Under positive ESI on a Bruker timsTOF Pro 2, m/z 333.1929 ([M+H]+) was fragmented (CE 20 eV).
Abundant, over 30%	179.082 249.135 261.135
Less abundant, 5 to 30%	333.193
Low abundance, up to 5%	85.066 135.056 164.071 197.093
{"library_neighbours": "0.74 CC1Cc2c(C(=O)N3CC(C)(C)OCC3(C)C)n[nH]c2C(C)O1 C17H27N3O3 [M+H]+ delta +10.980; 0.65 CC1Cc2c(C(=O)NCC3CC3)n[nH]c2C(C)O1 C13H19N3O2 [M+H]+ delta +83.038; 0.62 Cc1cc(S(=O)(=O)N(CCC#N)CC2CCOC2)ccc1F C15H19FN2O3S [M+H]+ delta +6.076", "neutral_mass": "332.1848", "formula": "C17H24N4O3", "smiles": "CC1Cc2c(C(=O)N(CCC#N)C3CCOCC3)n[nH]c2C(C)O1"}
